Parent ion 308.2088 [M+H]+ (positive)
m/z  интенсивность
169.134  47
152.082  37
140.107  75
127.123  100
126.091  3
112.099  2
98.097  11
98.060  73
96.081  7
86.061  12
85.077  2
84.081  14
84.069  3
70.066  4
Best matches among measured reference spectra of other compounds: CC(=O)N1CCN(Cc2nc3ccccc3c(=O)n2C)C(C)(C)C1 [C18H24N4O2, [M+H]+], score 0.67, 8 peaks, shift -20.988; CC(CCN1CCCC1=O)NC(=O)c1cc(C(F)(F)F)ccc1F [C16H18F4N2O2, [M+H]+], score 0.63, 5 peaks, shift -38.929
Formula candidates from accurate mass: C12H26FN5O3 (-1.4 ppm), C15H25N5O2 (+2.3 ppm), C14H30ClN3O2 (-3.7 ppm), C10H26ClN9 (+5.1 ppm); 9 CHNOPSFCl formulas within 10 ppm
Give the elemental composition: C15H25N5O2
What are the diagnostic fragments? 70.066 = pyrrolinium (proline/pyrrolidine immonium)
Which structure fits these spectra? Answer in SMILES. CC(=O)N1CCN(Cc2nnc(N3CCCC3)o2)CC1(C)C
MS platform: Bruker timsTOF Pro 2
Which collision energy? 40 eV
Collision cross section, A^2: 179.0
